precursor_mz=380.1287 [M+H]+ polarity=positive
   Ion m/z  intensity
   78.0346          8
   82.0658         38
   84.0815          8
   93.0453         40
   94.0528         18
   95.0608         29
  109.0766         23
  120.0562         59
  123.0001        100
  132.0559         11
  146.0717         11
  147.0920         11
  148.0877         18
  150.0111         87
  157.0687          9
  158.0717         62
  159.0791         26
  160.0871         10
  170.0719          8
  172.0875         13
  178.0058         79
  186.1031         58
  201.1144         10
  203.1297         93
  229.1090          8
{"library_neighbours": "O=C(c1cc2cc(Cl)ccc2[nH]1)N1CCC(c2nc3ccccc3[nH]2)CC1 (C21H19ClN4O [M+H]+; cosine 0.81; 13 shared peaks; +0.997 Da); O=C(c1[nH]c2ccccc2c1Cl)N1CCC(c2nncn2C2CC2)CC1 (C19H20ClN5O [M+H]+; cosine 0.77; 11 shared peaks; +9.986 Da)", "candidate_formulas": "C15H18FN7O2S (-3.3 ppm), C20H18ClN5O (+3.8 ppm), C15H18ClF4N5 (+7.2 ppm); 121 CHNOPSFCl formulas within 10 ppm", "formula": "C20H18ClN5O", "fragments": "203.1297 C11H15N4+; 186.1031 C11H12N3+; 178.0058 C9H5ClNO+; 158.0717 C9H8N3+; 150.0111 C8H5ClN+; 148.0877 C8H10N3+; 120.0562 C6H6N3+; 82.0658 C5H8N+", "smiles": "C1CC(c2nnc3ccccn23)CCN1C(=O)c1cc2cc(Cl)ccc2[nH]1", "instrument": "Bruker timsTOF Pro 2", "collision_energy": "60 eV", "ccs": "199.6"}
